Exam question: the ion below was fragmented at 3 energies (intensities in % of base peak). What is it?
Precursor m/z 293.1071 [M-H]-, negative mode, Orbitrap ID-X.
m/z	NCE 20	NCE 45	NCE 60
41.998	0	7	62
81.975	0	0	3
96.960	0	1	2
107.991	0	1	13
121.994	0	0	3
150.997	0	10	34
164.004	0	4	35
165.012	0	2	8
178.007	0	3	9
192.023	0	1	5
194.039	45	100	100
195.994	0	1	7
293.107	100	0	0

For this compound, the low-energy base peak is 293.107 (C13H17N4O2S-) and the high-energy base peak is 194.039 (C8H8N3OS-).
FRAGMENTS	194.039 C8H8N3OS-, 164.004 C7H4N2OS-, 150.997 C6H3N2OS-, 41.998 CNO-
FORMULA	C13H18N4O2S
SMILES	CCCC(N)C(=O)N(C)Cc1nc(=O)c2sccc2[nH]1
